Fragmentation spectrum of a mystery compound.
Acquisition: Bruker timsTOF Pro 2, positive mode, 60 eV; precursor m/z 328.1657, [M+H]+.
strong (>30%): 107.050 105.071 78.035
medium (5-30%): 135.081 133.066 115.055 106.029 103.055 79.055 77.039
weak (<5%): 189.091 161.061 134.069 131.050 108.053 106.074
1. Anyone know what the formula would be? C18H21N3O3
2. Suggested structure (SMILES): CCOc1ccc(CC(CNC(=O)c2ccccn2)C(N)=O)cc1
